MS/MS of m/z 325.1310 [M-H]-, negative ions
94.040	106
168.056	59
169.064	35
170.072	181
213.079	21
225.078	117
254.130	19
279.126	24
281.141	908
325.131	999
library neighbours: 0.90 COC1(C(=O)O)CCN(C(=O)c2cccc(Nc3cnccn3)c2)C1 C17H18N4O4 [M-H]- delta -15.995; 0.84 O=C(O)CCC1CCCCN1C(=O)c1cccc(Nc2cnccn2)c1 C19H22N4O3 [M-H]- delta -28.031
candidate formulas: C17H18N4O3 (+1.2 ppm), C9H22N6O5S (+3.2 ppm), C15H23N2O4P (-3.9 ppm), C15H17F3N4O (+8.7 ppm), C12H16F2N8O (-9.9 ppm); 46 CHNOPSFCl formulas within 10 ppm
formula: C17H18N4O3
neutral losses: CO2 (carbon dioxide) to 281.141
smiles: O=C(O)C1CCCN(C(=O)c2cccc(Nc3cnccn3)c2)C1
instrument: Bruker timsTOF Pro 2
collision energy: 20/40/60 eV combined
ccs: 186.3
